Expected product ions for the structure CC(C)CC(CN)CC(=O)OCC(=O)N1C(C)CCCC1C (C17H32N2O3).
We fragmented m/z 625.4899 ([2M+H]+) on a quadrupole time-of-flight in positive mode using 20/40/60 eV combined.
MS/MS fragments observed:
big peaks (30-100%): 172.1342 [C9H18NO2+]	313.2484 [C17H33N2O3+] | mid-size peaks (5-30%): 142.1228 [C8H16NO+]	182.1191 [C10H16NO2+] | small peaks (0-5%): 91.0553 [C7H7+]	112.1129 [C7H14N+]	154.1221 [C9H16NO+]
Ion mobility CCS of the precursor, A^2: 256.2
